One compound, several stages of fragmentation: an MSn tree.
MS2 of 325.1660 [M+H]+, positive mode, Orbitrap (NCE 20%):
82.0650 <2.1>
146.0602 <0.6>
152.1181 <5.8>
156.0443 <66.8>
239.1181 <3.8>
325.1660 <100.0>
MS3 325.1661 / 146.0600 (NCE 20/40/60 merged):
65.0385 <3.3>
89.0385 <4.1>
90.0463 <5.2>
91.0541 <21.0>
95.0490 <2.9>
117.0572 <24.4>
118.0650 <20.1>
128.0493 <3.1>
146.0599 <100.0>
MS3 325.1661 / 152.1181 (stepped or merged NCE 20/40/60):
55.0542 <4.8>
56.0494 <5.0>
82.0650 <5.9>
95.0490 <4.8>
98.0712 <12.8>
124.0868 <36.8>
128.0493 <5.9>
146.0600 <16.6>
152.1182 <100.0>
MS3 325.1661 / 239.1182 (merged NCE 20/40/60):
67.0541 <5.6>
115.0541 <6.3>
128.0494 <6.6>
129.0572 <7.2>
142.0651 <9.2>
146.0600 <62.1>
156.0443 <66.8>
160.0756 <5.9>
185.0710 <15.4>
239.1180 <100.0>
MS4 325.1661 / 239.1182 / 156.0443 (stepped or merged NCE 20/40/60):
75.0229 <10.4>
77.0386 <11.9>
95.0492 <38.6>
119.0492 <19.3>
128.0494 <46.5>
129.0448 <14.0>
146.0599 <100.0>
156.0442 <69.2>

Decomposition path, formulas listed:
C18H21N4O2+, minus C10H7NO2 gives C8H14N3+
C18H21N4O2+, minus C3H6N2O gives C15H15N2O+, minus C5H9N gives C10H6NO+
FORMULA	C18H20N4O2
SMILES	N1(C2CCN(C(=O)c3cncc4ccccc34)CC2)CCNC1=O
